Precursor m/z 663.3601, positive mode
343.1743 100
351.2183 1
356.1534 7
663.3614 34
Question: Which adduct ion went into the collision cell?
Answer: [2M+Na]+
Question: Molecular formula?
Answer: C16H24N4O3
Question: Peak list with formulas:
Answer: 343.1743 C16H24N4NaO3+
Question: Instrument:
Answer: Bruker timsTOF Pro 2
Question: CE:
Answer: 20 eV
Question: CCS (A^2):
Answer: 259.5
